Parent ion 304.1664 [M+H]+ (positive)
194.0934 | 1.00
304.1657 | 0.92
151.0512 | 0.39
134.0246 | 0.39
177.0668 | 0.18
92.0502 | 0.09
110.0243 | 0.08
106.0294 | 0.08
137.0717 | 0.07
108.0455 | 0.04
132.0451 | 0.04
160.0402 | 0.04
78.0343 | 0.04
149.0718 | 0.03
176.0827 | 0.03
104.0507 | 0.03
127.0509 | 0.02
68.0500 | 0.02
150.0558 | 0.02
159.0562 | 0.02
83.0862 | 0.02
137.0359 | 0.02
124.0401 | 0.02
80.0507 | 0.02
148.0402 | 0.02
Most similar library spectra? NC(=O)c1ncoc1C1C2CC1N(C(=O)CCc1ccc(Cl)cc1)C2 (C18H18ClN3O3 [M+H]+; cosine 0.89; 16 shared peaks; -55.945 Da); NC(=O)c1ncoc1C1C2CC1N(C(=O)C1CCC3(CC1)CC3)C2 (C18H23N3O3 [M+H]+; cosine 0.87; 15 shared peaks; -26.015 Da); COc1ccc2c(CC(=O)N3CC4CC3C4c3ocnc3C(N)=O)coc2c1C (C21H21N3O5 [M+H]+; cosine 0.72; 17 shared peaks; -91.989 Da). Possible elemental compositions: C11H24F3N3OS (-0.3 ppm), C16H21N3O3 (+2.7 ppm), C13H25N3O3S (-8.4 ppm); 20 CHNOPSFCl formulas within 10 ppm. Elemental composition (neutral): C16H21N3O3. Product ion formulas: 194.0934 C9H12N3O2+, 151.0512 C7H7N2O2+, 134.0246 C7H4NO2+. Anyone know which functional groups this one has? amide, pyrrolidine. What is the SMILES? o1cnc(C(N)=O)c1C1C2CC1N(C(=O)CCC1(C)CC1)C2. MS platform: Bruker timsTOF Pro 2. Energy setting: stepped 20/40/60 eV.
